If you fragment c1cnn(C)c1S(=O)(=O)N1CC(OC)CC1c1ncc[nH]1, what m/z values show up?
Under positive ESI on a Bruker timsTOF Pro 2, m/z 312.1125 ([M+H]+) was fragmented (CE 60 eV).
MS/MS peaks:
69.0453 7 C3H5N2+
73.0527 14
78.0341 4 C5H4N+
81.0452 8 C4H5N2+
82.0527 7 C4H6N2+
95.0608 100 C5H7N2+
97.0403 15
107.0584 17 C6H7N2+
119.0608 28 C7H7N2+
123.0557 12 C6H7N2O+
129.0121 4 C4H5N2OS+
145.0070 11 C4H5N2O2S+
Collision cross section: 164.6
